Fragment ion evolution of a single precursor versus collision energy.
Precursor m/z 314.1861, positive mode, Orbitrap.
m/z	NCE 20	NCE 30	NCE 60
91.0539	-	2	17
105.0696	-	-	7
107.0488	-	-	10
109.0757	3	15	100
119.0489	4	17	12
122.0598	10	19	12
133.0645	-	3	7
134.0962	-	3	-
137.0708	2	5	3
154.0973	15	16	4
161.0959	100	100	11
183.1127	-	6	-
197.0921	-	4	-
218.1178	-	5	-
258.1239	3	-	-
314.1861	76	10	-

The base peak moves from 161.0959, C11H13O+, at the lowest energy to 109.0757, C6H9N2+, at the highest.
Which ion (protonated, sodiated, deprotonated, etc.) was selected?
[M+H]+
Based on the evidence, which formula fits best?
C18H23N3O2
SMILES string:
Cc1n[nH]c(C)c1CC(=O)NC1CC(C)(C)Oc2ccccc21
